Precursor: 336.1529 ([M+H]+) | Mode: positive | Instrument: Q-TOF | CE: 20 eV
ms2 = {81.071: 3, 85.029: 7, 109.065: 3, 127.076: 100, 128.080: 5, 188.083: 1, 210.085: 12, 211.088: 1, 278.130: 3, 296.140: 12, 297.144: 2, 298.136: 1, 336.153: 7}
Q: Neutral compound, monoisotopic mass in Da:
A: 335.1445
Q: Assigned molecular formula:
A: C17H19F2N3O2
Q: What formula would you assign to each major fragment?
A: 296.140 C17H18N3O2+; 210.085 C10H10F2N3+; 127.076 C7H11O2+; 85.029 C4H5O2+
Q: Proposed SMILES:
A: O=C(CCC1CCCO1)Nc1cnn(-c2ccccc2)c1C(F)F
